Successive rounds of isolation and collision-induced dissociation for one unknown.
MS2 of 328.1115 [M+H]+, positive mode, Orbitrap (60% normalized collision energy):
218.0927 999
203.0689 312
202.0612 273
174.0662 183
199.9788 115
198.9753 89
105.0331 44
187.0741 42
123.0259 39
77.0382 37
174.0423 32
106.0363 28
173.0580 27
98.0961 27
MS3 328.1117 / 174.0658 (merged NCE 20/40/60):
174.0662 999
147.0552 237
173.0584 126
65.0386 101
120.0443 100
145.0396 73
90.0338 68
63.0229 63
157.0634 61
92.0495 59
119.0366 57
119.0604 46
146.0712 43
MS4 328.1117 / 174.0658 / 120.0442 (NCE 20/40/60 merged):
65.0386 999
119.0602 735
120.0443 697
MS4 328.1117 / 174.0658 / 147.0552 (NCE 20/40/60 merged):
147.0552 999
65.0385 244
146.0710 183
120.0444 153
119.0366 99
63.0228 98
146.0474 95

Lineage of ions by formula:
C17H18N3O2S+, minus C8H10OS gives C9H8N3O+, minus C2H2N2 gives C7H6NO+
C17H18N3O2S+, minus C8H10OS gives C9H8N3O+, minus CHN gives C8H7N2O+
{"formula": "C17H17N3O2S", "smiles": "COc1cc2ncnc(N3CCc4sccc4C3)c2cc1OC"}
